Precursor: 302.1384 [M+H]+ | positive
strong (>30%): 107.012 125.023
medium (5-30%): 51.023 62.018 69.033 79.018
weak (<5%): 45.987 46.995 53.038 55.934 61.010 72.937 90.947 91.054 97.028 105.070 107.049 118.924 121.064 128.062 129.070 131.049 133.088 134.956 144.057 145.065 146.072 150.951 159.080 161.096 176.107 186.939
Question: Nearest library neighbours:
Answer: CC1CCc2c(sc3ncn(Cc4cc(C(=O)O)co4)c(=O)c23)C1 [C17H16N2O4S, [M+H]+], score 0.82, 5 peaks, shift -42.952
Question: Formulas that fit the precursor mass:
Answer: C17H19NO4 (-0.9 ppm), C10H19N7O2S (-3.2 ppm), C11H25Cl2N3O2 (-4.2 ppm); 18 CHNOPSFCl formulas within 5 ppm
Question: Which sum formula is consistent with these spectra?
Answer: C17H19NO4
Question: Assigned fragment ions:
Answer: 125.023 C6H5O3+; 107.012 C6H3O2+; 79.018 C5H3O+
Question: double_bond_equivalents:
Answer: 9
Question: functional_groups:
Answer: carboxylic acid; methoxy; tertiary amine; benzene ring; pyrrolidine; furan
Question: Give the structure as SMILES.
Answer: COc1cccc(C2CCCN2Cc2cc(C(=O)O)co2)c1
Question: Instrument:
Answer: Orbitrap ID-X
Question: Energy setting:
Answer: NCE 60%
